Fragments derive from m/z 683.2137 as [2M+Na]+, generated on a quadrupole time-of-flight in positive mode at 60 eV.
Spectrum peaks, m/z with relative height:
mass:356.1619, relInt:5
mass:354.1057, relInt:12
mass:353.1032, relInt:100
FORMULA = C16H15FN4O3
NAME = 3-[3-(3-fluorophenoxy)pyrrolidine-1-carbonyl]pyrazine-2-carboxamide
SMILES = NC(=O)c1nccnc1C(=O)N1CCC(Oc2cccc(F)c2)C1
